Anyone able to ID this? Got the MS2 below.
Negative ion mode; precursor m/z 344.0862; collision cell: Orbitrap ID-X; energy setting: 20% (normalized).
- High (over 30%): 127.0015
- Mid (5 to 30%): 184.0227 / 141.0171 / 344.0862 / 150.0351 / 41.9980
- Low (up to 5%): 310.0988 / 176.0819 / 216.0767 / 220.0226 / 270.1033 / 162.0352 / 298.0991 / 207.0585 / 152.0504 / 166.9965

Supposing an [M-H]- ion, M works out to 344.0862 + 1.0073 = 345.0935 Da.
Candidates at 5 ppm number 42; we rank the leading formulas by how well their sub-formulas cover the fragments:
C17H16FN3O2S -3.6 ppm, 100%
C8H18F2N7O2PS -3.9 ppm, 100%
C10H13F2N9OS +0.8 ppm, 96%
C12H19N5O3S2 +1.6 ppm, 96%
Tied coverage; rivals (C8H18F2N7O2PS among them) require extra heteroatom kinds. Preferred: C17H16FN3O2S, -3.6 ppm, RDBE 11.
How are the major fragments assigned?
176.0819 C9H10N3O-, loss of C8H5FOS
141.0171 C7H6FS-, loss of C10H9N3O2
127.0015 C6H4FS-, loss of C11H11N3O2
41.9980 CNO-, loss of C16H15FN2OS; cyanate
Answer: C17H16FN3O2S, Cn1nccc1-c1ccc(CNC(=O)CSc2ccc(F)cc2)o1
